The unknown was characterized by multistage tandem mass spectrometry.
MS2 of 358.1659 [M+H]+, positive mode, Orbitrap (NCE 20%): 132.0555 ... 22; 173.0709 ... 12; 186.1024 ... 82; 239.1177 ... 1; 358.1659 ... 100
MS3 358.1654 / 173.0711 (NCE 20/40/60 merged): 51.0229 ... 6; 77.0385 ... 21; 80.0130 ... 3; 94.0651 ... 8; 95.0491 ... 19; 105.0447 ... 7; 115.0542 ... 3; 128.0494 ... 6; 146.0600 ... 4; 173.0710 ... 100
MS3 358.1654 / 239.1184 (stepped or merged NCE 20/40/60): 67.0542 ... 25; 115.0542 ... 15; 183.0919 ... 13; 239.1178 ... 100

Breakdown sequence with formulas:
C21H20N5O+, minus C11H11N3 gives C10H9N2O+
C21H20N5O+, minus C6H5N3 gives C15H15N2O+
- Candidate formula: C21H19N5O
- Give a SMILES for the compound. N#Cc1ccnc(N2CCC(n3nc(-c4ccccc4)ccc3=O)CC2)c1
